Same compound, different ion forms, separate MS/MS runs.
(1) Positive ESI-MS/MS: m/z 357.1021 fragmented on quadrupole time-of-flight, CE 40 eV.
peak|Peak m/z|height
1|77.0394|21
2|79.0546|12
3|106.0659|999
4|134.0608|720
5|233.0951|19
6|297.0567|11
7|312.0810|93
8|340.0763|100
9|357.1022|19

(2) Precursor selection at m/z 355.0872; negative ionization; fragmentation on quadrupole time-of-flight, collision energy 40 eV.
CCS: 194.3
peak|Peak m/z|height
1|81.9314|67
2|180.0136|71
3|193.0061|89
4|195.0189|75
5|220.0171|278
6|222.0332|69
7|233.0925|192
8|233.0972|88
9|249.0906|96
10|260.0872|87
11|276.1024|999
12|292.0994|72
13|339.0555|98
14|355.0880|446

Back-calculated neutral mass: 356.0948 from 357.1021 as [M+H]+; 356.0945 from 355.0872 as [M-H]-.
FORMULA: C17H16N4O3S
FRAGMENTS: from the [M-H]- precursor, 339.0555 C16H11N4O3S-; 276.1024 C16H12N4O-; 222.0332 C9H8N3O2S-; 220.0171 C9H6N3O2S-
SMILES: CS(=O)(=O)c1ccc2ncnc(NCc3ccc(C(N)=O)cc3)c2c1
